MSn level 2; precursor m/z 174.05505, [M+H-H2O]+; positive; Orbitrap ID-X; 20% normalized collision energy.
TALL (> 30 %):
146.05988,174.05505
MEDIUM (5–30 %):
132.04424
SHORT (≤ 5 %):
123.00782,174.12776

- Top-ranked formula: C10H9NO3
- Assigned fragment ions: 146.05988 C9H8NO+; 132.04424 C8H6NO+
- Moieties: carboxylic acid, benzene ring
- Inferred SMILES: O=C(O)CCc1nc2ccccc2o1
